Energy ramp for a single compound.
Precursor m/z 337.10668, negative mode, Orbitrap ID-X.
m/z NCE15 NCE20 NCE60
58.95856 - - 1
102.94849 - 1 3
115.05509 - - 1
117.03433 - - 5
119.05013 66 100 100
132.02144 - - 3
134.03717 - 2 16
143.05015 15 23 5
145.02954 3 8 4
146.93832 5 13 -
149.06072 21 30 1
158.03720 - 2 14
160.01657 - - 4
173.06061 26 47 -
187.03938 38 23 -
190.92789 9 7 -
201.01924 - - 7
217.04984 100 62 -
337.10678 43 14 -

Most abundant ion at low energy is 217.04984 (C12H9O4-); at high energy it is 119.05013 (C8H7O-).
{"adduct": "[M-H]-", "fragments": "217.04984 C12H9O4-, 187.03938 C11H7O3-, 173.06061 C11H9O2-, 158.03720 C10H6O2-, 149.06072 C9H9O2-, 143.05015 C10H7O-, 134.03717 C8H6O2-, 119.05013 C8H7O-", "formula": "C20H18O5", "class": "Linear diarylheptanoids", "name": "Demethoxycurcumin", "smiles": "COc1cc(C=CC(=O)CC(=O)C=Cc2ccc(O)cc2)ccc1O", "main_genus": "Curcuma"}
